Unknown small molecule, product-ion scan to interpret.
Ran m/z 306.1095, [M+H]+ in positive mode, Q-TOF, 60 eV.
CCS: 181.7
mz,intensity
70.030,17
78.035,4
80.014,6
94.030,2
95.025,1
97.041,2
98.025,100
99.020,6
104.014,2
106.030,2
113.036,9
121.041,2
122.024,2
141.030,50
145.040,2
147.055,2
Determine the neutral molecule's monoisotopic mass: 305.1012
State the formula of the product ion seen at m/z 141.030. C5H5N2O3+
Anyone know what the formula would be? C14H15N3O5
Key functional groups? carboxylic acid; amide; imide; pyridine
Proposed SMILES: CC(C)N1C(=O)CC(NC(=O)c2ccc(C(=O)O)nc2)C1=O
